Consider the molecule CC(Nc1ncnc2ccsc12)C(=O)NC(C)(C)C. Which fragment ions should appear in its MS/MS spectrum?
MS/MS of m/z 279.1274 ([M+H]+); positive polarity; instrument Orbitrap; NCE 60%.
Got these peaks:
mz = { 57.0697, 110.0056, 134.0057, 137.0165, 151.0321, 152.0275, 178.0431 };
abundance = { 2, 3, 3, 5, 80, 5, 100 };
ann = ["C4H9+", "", "", "C6H5N2S+", "", "C6H6N3S+", "C8H8N3S+"]
